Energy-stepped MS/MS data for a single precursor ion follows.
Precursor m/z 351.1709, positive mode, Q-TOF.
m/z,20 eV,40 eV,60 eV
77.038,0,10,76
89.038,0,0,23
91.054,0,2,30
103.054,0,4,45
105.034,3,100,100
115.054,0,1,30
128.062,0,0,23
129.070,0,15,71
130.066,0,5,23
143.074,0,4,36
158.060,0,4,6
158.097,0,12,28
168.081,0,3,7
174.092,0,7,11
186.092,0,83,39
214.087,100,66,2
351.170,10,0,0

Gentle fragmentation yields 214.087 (C13H12NO2+) as the main ion, while stronger fragmentation makes 105.034 (C7H5O+) the main ion.
Q: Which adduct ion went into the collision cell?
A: [M+H]+
Q: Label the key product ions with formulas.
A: 214.087 C13H12NO2+, 186.092 C12H12NO+, 174.092 C11H12NO+, 158.097 C11H12N+, 143.074 C10H9N+, 130.066 C9H8N+, 105.034 C7H5O+, 103.054 C8H7+
Q: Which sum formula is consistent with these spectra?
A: C21H22N2O3
Q: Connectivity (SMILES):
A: COCc1ccc(NC(=O)CCCc2ncc(-c3ccccc3)o2)cc1
Q: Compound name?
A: N-[4-(methoxymethyl)phenyl]-4-(5-phenyl-1,3-oxazol-2-yl)butanamide
